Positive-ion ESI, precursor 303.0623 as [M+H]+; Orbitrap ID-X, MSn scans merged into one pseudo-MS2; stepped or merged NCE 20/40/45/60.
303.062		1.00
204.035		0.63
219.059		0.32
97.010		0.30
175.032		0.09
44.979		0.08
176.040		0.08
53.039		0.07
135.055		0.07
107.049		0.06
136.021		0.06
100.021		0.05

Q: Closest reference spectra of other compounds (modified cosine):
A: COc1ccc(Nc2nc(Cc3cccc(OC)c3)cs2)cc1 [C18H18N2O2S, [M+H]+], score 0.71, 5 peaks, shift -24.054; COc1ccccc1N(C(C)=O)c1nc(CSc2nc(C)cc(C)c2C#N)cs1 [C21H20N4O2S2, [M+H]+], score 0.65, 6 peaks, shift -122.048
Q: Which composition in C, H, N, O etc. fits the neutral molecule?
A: C15H14N2OS2
Q: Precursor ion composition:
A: C15H15N2OS2+
Q: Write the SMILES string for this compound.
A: c1cccc(Nc2nc(Cc3ccsc3)cs2)c1OC
